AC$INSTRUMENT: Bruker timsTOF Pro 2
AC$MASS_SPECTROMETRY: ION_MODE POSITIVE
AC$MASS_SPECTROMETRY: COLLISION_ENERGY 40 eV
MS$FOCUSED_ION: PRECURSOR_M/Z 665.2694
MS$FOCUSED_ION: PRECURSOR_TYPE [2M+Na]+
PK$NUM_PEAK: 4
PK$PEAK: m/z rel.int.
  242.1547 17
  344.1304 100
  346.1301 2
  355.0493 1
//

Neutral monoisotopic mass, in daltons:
321.1399
What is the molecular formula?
C17H23NO3S
Double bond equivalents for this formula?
7
